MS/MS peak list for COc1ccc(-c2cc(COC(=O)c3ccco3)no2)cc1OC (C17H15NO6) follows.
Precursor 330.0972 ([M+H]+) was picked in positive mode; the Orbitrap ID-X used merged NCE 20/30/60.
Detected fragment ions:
Mass, height
95.013, 100
103.054, 5
129.057, 5
132.044, 13
146.060, 11
147.068, 5
148.052, 8
159.068, 8
160.039, 10
165.055, 7
175.063, 39
190.086, 56
218.081, 30
286.108, 6
330.097, 32
